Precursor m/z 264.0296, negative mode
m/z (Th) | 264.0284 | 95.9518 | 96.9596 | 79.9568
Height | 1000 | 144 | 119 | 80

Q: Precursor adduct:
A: [M-H]-
Q: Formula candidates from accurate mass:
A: C7H11N3O6S (+0.1 ppm), C16H8FNS (+2.7 ppm), C9H16NO2PS2 (+3.3 ppm), C8H4FN7O3 (+3.4 ppm), C6H6F3N7S (+4.3 ppm); 18 CHNOPSFCl formulas within 5 ppm
Q: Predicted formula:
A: C7H11N3O6S
Q: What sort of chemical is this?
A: Carboxylic acids and derivatives / Amino acids, peptides, and analogues
Q: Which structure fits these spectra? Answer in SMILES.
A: NC(=O)C1CCC2CN1C(=O)N2OS(=O)(=O)O
Q: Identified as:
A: Avibactam
Q: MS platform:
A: Orbitrap ID-X
Q: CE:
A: NCE 20
